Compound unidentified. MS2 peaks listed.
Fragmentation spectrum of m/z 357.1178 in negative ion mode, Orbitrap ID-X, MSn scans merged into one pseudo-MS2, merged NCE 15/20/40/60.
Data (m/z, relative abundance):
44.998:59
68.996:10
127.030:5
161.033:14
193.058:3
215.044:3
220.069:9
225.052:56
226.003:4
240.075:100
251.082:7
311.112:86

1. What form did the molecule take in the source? [M+HCOO]-
2. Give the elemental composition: C14H15F3N4O
3. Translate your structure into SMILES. CCNC(=O)CN(C)c1nc(C(F)(F)F)nc2ccccc12
